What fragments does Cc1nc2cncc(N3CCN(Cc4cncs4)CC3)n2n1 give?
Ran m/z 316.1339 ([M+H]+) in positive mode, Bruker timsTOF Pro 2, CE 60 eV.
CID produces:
         m/z    Abundance   assignment
    176.0938         0.13     C8H10N5+
    162.0783         0.23      C7H8N5+
    148.0760         0.42
    135.0675         0.23      C6H7N4+
    122.0647         0.27
     98.0073         1.00      C4H4NS+
     95.0489         0.16
     94.0412         0.16
CCS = 179.6
